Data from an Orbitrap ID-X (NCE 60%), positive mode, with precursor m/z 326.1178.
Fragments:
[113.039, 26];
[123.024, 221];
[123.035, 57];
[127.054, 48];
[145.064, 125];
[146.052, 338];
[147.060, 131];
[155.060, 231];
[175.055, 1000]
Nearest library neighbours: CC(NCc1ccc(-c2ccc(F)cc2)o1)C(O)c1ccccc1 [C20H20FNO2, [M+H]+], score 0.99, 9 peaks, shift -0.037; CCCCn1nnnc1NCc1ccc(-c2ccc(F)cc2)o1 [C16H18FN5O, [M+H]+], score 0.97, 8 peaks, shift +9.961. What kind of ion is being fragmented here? [M+H]+. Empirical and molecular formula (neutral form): C19H16FNO3. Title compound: 4-[({[5-(2-fluorophenyl)furan-2-yl]methyl}amino)methyl]benzoic acid. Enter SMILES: O=C(O)c1ccc(CNCc2ccc(-c3ccccc3F)o2)cc1.
